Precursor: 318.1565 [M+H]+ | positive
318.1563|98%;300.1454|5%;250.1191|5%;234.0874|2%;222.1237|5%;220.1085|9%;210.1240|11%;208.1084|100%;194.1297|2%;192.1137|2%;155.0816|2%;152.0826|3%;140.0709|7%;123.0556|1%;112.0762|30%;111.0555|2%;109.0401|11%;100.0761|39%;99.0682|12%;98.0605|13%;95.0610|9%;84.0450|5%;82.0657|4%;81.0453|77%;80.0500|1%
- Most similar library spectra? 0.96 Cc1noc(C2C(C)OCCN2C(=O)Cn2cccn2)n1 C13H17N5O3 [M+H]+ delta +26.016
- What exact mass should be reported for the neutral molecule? 317.1488
- Which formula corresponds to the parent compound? C15H19N5O3
- What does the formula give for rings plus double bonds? 9
- Enter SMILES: N1(C(=O)Cn2cccn2)CCOC(C)C1c1nc(C2CC2)no1
- Instrument: Bruker timsTOF Pro 2
- CE: 20/40/60 eV combined
- CCS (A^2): 174.0
